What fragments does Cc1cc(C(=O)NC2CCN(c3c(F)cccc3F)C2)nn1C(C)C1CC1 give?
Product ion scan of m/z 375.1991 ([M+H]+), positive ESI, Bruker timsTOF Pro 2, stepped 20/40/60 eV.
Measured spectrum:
<pre>
375.1999 : 100.0
307.1377 : 52.0
182.0787 : 27.7
109.0408 : 14.5
140.0317 : 10.3
177.1035 : 10.1
199.1054 : 4.8
142.0476 : 4.4
178.1019 : 2.5
</pre>
Collision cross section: 194.1
